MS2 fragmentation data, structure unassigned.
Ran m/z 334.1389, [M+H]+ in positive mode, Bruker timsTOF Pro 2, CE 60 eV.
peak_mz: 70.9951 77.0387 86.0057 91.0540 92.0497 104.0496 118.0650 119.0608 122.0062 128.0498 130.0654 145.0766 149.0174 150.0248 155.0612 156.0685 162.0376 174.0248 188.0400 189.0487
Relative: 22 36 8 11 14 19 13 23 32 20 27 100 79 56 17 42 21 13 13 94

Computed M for [M+H]+: 334.1389 - 1.0073 = 333.1316
Accurate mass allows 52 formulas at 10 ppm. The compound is C17H20FN3OS (+1.5 ppm, 9 rings plus double bonds).
Can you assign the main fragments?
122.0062 C6H4NS+, loss of C11H17FN2O
118.0650 C8H8N+, loss of C9H13FN2OS
104.0496 C7H6N+, loss of C10H15FN2OS
92.0497 C6H6N+, loss of C11H15FN2OS
77.0387 C6H5+, loss of C11H16FN3OS; phenyl
Portions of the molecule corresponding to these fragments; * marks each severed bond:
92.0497 *Nc1ccccc1
77.0387 *c1ccccc1
The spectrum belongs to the C17H20FN3OS compound OCC12CN(Cc3csc(Nc4ccccc4)n3)CC(F)(C1)C2.
